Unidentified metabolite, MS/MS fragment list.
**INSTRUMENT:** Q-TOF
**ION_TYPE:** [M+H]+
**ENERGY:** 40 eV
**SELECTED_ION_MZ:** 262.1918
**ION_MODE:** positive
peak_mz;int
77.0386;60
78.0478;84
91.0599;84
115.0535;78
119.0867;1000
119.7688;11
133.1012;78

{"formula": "C15H23N3O", "smiles": "c1cc(C)cc(C)c1CN1CCCN(C(N)=O)CC1"}
